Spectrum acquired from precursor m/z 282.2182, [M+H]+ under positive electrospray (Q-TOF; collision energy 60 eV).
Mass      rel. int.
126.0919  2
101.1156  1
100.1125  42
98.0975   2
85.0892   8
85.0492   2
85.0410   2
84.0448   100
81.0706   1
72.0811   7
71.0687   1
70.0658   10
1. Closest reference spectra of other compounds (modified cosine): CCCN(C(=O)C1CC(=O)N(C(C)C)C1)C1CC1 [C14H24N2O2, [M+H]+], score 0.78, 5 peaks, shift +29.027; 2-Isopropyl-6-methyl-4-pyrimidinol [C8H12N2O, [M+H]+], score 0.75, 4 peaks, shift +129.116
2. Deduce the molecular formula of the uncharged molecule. C15H27N3O2
3. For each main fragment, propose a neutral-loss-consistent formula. 100.1125 C6H14N+, 84.0448 C4H6NO+, 70.0658 C4H8N+
4. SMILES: C=C(C)CN(CC)C(=O)NC1CC(=O)N(C(C)(C)C)C1
